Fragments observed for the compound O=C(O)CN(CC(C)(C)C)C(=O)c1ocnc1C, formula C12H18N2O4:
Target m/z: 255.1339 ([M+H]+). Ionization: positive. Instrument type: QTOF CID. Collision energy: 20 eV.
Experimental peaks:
82.029 , 10 [C4H4NO+] | 100.113 , 51 [C6H14N+] | 110.024 , 100 [C5H4NO2+] | 139.051 , 58 [C6H7N2O2+] | 167.046 , 19 [C7H7N2O3+] | 185.056 , 42 [C7H9N2O4+] | 209.129 , 47 [C11H17N2O2+] | 255.134 , 14 [C12H19N2O4+]
Ion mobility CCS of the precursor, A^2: 154.7
